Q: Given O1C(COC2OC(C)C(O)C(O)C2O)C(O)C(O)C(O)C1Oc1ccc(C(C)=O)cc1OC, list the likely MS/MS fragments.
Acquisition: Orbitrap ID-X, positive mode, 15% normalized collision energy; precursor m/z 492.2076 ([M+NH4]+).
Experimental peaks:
#m/z,intensité,attribution
85.0282,3,C4H5O2+
129.0545,7,C6H9O3+
147.0652,3,C6H11O4+
167.0703,100,C9H11O3+
